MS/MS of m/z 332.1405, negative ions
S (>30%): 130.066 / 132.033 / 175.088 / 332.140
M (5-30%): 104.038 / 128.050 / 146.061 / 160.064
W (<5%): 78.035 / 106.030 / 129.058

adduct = [M-H]-
neutral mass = 333.1477
candidate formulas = C20H19N3O2 (+0.1 ppm), C13H24F4NO2P (-0.9 ppm), C14H25Cl2N5 (-2.8 ppm); 23 CHNOPSFCl formulas within 5 ppm
formula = C20H19N3O2
fragments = 175.088 C10H11N2O-; 132.033 C7H4N2O-; 130.066 C9H8N-
smiles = CC(C)c1nc2cc(NC(=O)Cc3c[nH]c4ccccc34)ccc2o1
instrument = Orbitrap ID-X, MSn scans merged into one pseudo-MS2
collision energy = NCE 20/40/45/60 merged
